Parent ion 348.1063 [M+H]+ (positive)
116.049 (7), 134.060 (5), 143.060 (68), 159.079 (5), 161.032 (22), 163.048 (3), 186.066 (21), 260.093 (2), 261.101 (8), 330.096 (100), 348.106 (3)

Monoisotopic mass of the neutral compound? 347.0994. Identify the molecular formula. C16H12F3N5O. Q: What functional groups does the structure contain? amide, benzene ring, pyrazole, pyrimidine, trifluoromethyl. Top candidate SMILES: Cc1nc(C(=O)Nc2cccc(-c3ccn[nH]3)c2)cc(C(F)(F)F)n1. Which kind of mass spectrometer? Orbitrap ID-X. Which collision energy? NCE 45.
